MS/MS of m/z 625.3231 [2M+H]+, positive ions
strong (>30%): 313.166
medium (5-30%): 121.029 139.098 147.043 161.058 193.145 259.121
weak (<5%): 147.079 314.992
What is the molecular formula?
C17H20N4O2
Groups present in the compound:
amide; benzene ring
Proposed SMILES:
O=C(NCc1nncn1C1CC1)c1ccccc1OCC1CC1
Instrument:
Bruker timsTOF Pro 2
Energy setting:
stepped 20/40/60 eV
CCS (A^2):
239.7
